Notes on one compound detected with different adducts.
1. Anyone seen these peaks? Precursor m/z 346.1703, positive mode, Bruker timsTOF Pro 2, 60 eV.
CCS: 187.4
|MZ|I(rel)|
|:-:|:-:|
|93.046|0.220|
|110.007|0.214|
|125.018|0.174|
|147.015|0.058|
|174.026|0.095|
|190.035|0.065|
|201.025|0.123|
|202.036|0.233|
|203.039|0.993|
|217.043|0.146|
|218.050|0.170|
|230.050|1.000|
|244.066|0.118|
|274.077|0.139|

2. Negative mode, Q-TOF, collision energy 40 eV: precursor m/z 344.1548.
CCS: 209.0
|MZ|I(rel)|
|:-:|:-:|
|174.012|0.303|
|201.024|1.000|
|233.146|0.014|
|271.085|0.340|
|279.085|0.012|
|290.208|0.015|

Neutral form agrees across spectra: 345.1630 from 346.1703 as [M+H]+; 345.1621 from 344.1548 as [M-H]-.
Top-ranked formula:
C17H23N5OS
Interpreted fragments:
from the [M+H]+ precursor, 274.077 C12H12N5OS+, 230.050 C10H8N5S+, 218.050 C9H8N5S+, 203.039 C9H7N4S+, 201.025 C9H5N4S+
Structure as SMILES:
CCOC(CCNc1ccc2nnc(-c3ccsc3)n2n1)C(C)C
